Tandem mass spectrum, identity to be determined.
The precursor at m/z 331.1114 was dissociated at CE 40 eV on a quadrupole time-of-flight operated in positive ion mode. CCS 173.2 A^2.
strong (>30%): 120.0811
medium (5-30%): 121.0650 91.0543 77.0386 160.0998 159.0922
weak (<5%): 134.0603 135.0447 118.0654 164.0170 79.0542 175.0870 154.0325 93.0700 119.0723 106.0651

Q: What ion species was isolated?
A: [M+H]+
Q: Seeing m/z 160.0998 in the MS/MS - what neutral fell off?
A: C7H7O3S
Q: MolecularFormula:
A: C17H18N2O3S
Q: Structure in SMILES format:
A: C(C#N)CN(c1cccc(C)c1)S(=O)(=O)c1ccccc1OC
